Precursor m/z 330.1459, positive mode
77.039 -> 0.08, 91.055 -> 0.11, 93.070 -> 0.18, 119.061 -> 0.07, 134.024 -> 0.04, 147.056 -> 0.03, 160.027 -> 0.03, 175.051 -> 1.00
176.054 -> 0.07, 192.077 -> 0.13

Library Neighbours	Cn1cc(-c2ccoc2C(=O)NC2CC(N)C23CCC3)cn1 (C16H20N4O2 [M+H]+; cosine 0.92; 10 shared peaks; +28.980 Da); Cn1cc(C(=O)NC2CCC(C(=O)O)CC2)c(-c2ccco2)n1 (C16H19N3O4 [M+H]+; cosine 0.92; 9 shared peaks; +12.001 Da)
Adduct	[M+H]+
Neutral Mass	329.1376
Formula	C17H19N3O4
Precursor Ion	C17H20N3O4+
Fragments	192.077 C9H10N3O2+; 175.051 C9H7N2O2+; 147.056 C8H7N2O+; 134.024 C7H4NO2+; 119.061 C7H7N2+; 93.070 C7H9+; 91.055 C7H7+; 77.039 C6H5+
Smiles	Cn1cc(-c2ccoc2C(=O)NC2CC3CC(C(=O)O)CC32)cn1
Instrument	Bruker timsTOF Pro 2
Collision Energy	40 eV
Ccs	177.6
